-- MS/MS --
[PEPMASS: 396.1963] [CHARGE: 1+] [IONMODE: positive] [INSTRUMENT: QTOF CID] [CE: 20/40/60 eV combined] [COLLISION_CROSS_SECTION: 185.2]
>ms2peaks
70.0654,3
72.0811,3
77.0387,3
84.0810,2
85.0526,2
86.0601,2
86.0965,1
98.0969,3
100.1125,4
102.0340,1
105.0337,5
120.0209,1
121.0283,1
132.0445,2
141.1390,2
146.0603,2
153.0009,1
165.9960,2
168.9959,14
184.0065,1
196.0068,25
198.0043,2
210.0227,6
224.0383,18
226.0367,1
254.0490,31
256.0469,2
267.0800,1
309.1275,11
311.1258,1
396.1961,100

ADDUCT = [M+H]+
NEUTRAL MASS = 395.1879
PRECURSOR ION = C19H30N3O4S+
FRAGMENTS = 309.1275 C15H21N2O3S+; 254.0490 C11H12NO4S+; 224.0383 C10H10NO3S+; 196.0068 C8H6NO3S+; 168.9959 C7H5O3S+
NEUTRAL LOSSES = C4H9NO (morpholine) to 309.1275
DIAGNOSTIC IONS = 105.0337 = benzoyl; 77.0387 = phenyl
FORMULA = C19H29N3O4S
RDBE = 7
GROUPS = amide; tertiary amine; sulfonamide; benzene ring; morpholine
SMILES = C1CCN(S(=O)(=O)c2ccccc2C(=O)N2CCOCC2)C(CC)CN1C
